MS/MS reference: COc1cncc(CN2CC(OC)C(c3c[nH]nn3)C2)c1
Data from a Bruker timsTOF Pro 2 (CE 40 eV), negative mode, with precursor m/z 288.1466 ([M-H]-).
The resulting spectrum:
94.041 (15, C4H4N3-), 107.038 (30, C4H3N4-), 107.049 (57), 108.057 (38, C5H6N3-), 133.051 (27), 134.061 (13), 135.068 (100, C6H7N4-), 288.146 (21)
